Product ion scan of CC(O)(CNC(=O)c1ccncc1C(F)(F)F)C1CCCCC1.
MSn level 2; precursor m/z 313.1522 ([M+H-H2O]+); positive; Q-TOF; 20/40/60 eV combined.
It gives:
(313.153 76) <C16H20F3N2O+>
(231.075 4) <C10H10F3N2O+>
(203.043 12) <C8H6F3N2O+>
(191.043 48) <C7H6F3N2O+>
(174.017 71) <C7H3F3NO+>
(171.037 28) <C7H5F2N2O+>
(151.031 14) <C7H4FN2O+>
(146.022 53) <C6H3F3N+>
(131.025 15) <C7H3N2O+>
(126.015 6) <C6H2F2N+>
(123.117 100) <C9H15+>
(119.011 10)
(103.030 8)
(95.086 6) <C7H11+>
(81.070 98) <C6H9+>
(79.055 15) <C6H7+>
